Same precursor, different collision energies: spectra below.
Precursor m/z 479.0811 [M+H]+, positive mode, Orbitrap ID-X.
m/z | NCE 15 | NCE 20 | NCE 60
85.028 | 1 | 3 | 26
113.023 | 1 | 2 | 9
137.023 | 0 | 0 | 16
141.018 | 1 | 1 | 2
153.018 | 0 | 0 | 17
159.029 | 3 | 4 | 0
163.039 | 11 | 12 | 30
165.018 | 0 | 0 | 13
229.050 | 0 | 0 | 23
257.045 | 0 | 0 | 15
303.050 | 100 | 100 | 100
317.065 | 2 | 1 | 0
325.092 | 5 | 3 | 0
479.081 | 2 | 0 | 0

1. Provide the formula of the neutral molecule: C21H18O13
2. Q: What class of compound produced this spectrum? Flavonoids / Flavonoid glycosides
3. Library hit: quercetin 3-O-glucuronide
4. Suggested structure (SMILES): C1(O)C(C(=O)O)OC(Oc2c(-c3ccc(O)c(O)c3)oc3cc(O)cc(O)c3c2=O)C(O)C1O
